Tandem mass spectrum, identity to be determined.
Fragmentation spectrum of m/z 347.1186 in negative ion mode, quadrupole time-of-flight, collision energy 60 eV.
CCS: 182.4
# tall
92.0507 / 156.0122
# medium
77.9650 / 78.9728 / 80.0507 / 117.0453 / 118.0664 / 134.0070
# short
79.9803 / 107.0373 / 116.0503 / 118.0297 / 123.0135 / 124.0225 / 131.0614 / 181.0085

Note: [M-H]- assumed; M = 347.1186 + 1.0073 = 348.1259 Da.
85 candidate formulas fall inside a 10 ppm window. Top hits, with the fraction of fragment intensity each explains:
C16H20N4O3S +0.8 ppm, 100%
C13H21FN4O4S -2.5 ppm, 100%
C10H21N8O2PS +3.7 ppm, 100%
Coverage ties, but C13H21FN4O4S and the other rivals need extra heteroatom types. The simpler C16H20N4O3S is right (+0.8 ppm; RDBE 9).
Reading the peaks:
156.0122 C6H6NO2S-, loss of C10H13N3O
134.0070 C7H4NS-, loss of C9H15N3O3
118.0664 C8H8N-, loss of C8H11N3O3S
117.0453 C7H5N2-, loss of C9H14N2O3S
116.0503 C8H6N-, loss of C8H13N3O3S
92.0507 C6H6N-, loss of C10H13N3O3S
80.0507 C5H6N-, loss of C11H13N3O3S
78.9728 HNO2S-, loss of C16H18N3O
77.9650 NO2S-, loss of C16H19N3O
Observed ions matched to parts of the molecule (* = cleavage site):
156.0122 *c1ccccc1S(N)(=O)=O
80.0507 *c1cccn1C
78.9728 *S(N)(=O)=O
77.9650 *S(N)(=O)=O
The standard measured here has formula C16H20N4O3S and structure Cn1cccc1C(=O)N1CCN(c2ccccc2S(N)(=O)=O)CC1.
